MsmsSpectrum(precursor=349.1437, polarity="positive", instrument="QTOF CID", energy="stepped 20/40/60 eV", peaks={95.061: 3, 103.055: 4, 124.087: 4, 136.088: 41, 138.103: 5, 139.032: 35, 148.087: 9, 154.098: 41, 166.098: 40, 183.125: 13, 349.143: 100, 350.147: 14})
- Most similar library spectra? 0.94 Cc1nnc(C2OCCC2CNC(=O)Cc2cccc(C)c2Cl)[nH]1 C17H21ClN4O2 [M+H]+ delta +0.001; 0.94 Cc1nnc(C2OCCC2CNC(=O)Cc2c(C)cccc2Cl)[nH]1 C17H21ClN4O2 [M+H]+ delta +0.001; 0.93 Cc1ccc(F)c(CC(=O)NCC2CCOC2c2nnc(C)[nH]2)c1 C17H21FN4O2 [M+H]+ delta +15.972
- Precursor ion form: [M+H]+
- Suggest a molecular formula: C17H21ClN4O2
- Interpreted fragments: 166.098 C8H12N3O+; 154.098 C7H12N3O+; 136.088 C7H10N3+
- What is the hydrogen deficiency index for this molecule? 9
- Annotated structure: Cc1ccc(CC(=O)NCC2CCOC2c2nnc(C)[nH]2)c(Cl)c1
